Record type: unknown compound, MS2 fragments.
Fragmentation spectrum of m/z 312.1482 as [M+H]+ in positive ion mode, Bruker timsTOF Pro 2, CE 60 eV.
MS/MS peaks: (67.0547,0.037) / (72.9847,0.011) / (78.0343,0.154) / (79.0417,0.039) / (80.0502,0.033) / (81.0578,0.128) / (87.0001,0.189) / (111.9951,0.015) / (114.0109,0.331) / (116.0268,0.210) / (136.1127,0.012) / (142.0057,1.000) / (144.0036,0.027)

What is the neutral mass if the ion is [M+H]+? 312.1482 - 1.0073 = 311.1409 Da.
Accurate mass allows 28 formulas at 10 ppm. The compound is C15H22ClN3O2 (+2.8 ppm, 6 rings plus double bonds).
Diagnostic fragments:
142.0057 C6H5ClNO+, loss of C9H18N2O
116.0268 C5H7ClN+, loss of C10H16N2O2
114.0109 C5H5ClN+, loss of C10H18N2O2
81.0578 C5H7N+, loss of C10H16ClN2O2
79.0417 C5H5N+, loss of C10H18ClN2O2
78.0343 C5H4N+, loss of C10H19ClN2O2
67.0547 C5H7+, loss of C10H16ClN3O2
The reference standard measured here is 4-chloro-N-[(1R,2S)-2-(3-hydroxypyrrolidin-1-yl)cyclopentyl]-1-methyl-1H-pyrrole-2-carboxamide, C15H22ClN3O2, Cn1cc(Cl)cc1C(=O)NC1CCCC1N1CCC(O)C1.
